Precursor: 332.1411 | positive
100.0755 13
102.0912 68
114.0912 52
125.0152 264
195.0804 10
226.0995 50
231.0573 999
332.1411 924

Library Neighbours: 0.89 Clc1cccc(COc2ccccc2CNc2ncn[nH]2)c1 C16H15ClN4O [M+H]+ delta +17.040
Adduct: [M+H]+
Formula: C19H22ClNO2
Smiles: Clc1ccc(COc2ccccc2CNCC2CCCO2)cc1
Name: N-{2-[(4-chlorobenzyl)oxy]benzyl}-N-(tetrahydro-2-furanylmethyl)amine
Instrument: Orbitrap ID-X
Collision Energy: NCE 15%
